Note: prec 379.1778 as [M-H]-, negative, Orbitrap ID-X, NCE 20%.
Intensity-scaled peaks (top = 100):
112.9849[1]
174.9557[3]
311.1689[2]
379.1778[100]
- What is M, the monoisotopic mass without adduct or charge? 380.1848
- Best-fit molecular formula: C21H24N4O3
- Unsaturation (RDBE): 12
